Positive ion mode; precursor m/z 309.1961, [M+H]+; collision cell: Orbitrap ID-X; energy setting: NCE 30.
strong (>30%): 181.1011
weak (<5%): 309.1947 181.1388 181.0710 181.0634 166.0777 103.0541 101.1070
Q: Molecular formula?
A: C20H24N2O
Q: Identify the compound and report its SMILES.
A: c1ccc(C(C)(C(=O)N2CCN(C)CC2)c2ccccc2)cc1
